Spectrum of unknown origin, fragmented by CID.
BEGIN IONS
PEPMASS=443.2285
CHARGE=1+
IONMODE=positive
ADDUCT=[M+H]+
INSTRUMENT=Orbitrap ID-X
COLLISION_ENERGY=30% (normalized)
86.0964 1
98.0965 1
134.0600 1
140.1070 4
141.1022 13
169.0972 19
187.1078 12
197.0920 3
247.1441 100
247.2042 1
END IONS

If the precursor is [M+H]+, then M = 443.2285 - 1.0073 = 442.2212 Da.
5 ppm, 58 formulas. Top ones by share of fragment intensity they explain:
C23H30N4O5 -0.9 ppm, 100%
C18H31ClN8O3 +1.0 ppm, 100%
C17H31N8O4P +1.4 ppm, 100%
Parsimony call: C23H30N4O5 (-0.9 ppm, RDBE 11) beats C18H31ClN8O3, which covers the fragments equally but needs more heteroatom kinds.
Which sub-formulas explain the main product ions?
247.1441 C14H19N2O2+, loss of C9H12N2O3
169.0972 C8H13N2O2+, loss of C15H18N2O3
141.1022 C7H13N2O+, loss of C16H18N2O4
140.1070 C8H14NO+, loss of C15H17N3O4
Matched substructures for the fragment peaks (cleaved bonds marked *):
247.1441 *N1CC(C(=O)N2CCCCC2)Oc2ccccc21
169.0972 *CN1C(=O)NC(CC)(CC)C1=O
140.1070 *CC(*)C(=O)N1CCCCC1
The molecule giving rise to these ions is CCC1(CC)NC(=O)N(CC(=O)N2CC(C(=O)N3CCCCC3)Oc3ccccc32)C1=O (C23H30N4O5).
